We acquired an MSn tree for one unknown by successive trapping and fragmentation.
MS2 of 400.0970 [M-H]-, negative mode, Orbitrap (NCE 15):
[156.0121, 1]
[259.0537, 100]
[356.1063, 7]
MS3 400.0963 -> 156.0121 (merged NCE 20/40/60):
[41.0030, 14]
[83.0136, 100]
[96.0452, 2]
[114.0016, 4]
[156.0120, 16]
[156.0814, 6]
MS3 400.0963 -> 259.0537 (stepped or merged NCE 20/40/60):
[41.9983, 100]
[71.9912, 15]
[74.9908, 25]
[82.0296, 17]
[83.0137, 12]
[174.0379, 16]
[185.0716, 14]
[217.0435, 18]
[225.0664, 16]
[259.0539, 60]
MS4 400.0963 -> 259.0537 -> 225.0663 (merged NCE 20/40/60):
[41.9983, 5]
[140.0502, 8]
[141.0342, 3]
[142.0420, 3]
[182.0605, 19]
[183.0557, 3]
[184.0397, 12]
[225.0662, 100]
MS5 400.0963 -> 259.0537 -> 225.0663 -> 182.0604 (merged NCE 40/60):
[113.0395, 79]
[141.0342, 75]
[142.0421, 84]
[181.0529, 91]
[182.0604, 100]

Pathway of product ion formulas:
C19H18N3O5S- -(C13H12N2O3)-> C6H6NO2S-
C19H18N3O5S- -(C6H7NO3)-> C13H11N2O2S- -(H2S)-> C13H9N2O2- -(CHNO)-> C12H8NO-
{"formula": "C19H19N3O5S", "name": "oxacillin", "smiles": "c1cccc(-c2noc(C)c2C(=O)NC2C(=O)N3C2SC(C)(C)C3C(=O)O)c1"}
